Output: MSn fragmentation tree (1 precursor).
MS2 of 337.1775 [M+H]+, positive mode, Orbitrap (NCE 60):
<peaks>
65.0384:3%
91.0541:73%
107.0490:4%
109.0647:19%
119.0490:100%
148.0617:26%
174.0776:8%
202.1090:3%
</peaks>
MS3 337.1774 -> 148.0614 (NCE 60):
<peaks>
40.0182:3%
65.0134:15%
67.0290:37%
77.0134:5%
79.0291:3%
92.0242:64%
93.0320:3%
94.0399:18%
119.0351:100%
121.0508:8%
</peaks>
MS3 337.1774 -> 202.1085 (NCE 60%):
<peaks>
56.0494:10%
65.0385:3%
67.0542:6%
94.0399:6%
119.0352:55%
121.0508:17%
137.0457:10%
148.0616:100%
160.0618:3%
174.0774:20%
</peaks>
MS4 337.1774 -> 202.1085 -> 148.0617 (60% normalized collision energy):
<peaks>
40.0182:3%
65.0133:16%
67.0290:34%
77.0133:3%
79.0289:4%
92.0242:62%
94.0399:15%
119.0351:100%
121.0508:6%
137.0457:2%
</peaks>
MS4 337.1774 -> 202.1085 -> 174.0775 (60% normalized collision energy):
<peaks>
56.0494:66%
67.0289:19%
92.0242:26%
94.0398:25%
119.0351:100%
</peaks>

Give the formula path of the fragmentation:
C18H21N6O+ -(C12H15NO)-> C6H6N5+
C18H21N6O+ -(C8H9NO)-> C10H12N5+ -(C4H6)-> C6H6N5+
C18H21N6O+ -(C8H9NO)-> C10H12N5+ -(C2H4)-> C8H8N5+
Which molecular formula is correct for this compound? C18H20N6O
Propose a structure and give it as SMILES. Cc1ccccc1C(=O)NC1CCN(c2ncnc3nc[nH]c23)CC1
